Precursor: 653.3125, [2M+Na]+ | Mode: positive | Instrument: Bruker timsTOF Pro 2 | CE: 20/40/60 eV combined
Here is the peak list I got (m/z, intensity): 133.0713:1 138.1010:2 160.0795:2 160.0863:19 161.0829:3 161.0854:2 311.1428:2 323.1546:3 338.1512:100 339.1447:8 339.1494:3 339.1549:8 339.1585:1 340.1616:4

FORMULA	C15H18FN7
SMILES	Cc1ccc(F)c(-n2nnnc2CNC(C)Cn2cccn2)c1
